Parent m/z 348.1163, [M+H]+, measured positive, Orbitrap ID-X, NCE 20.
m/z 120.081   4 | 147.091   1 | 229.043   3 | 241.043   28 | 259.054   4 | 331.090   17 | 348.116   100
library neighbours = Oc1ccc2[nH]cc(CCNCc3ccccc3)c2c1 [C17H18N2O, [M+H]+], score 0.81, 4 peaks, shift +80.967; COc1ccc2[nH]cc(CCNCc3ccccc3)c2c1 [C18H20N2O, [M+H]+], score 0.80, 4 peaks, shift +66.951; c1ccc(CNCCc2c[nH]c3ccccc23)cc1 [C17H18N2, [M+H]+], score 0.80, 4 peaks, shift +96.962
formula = C20H17N3OS
neutral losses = H3N (ammonia) to 331.090
groups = aniline nitrogen, benzene ring, thiophene, pyrimidine
name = 5-phenyl-2-(3-toluidinomethyl)thieno[2,3-d]pyrimidin-4(3H)-one
smiles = Cc1cccc(NCc2nc3scc(-c4ccccc4)c3c(=O)[nH]2)c1
